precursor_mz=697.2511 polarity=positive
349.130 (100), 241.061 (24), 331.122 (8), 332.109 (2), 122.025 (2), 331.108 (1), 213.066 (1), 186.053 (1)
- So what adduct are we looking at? [2M+H]+
- Which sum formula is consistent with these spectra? C19H16N4O3
- Annotated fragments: 349.130 C19H17N4O3+; 241.061 C13H9N2O3+
- What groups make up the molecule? amide; benzene ring; pyridine
- 2D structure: O=C(NCc1ccccn1)c1cccc(NC(=O)c2ccc(O)nc2)c1
- MS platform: Bruker timsTOF Pro 2
- CE: 20/40/60 eV combined
- CCS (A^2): 234.1
